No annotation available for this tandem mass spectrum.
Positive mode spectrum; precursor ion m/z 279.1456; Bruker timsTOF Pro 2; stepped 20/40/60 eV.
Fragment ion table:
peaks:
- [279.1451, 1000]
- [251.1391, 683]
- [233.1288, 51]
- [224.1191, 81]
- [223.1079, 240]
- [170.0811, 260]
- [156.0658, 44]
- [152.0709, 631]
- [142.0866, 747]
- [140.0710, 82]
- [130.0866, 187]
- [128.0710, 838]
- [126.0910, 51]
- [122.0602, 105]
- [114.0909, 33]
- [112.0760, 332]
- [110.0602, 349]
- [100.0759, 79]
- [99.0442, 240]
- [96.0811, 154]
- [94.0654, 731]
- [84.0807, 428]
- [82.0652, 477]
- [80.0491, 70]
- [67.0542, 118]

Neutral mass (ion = [M+H]+): 279.1456 - 1.0073 = 278.1383 Da.
We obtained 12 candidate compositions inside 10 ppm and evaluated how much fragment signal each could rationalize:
C13H18N4O3 +1.6 ppm, 97%
C10H19FN4O4 -2.6 ppm, 73%
C11H23N2O4P -4.4 ppm, 72%
Note: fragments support C13H18N4O3 best. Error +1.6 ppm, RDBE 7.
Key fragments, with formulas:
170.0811 C8H12NO3+, loss of C5H7N3
152.0709 C8H10NO2+, loss of C5H9N3O
142.0866 C7H12NO2+, loss of C6H7N3O
128.0710 C6H10NO2+, loss of C7H9N3O
112.0760 C6H10NO+, loss of C7H9N3O2
110.0602 C6H8NO+, loss of C7H11N3O2
94.0654 C6H8N+, loss of C7H11N3O3
84.0807 C5H10N+, loss of C8H9N3O3; tetrahydropyridinium (piperidine type)
82.0652 C5H8N+, loss of C8H11N3O3
Fragment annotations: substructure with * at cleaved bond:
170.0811 *CC(=O)N1CCCC(C(=O)O)C1
152.0709 *CC(=O)N1CCCC(C(*)=O)C1
142.0866 *C(=O)C1CCCN(C(*)=O)C1
128.0710 *N1CCCC(C(=O)O)C1
The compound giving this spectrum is 1-[2-(4-cyclopropyl-1H-1,2,3-triazol-1-yl)acetyl]piperidine-3-carboxylic acid, C13H18N4O3, SMILES O=C(O)C1CCCN(C(=O)Cn2cc(C3CC3)nn2)C1.
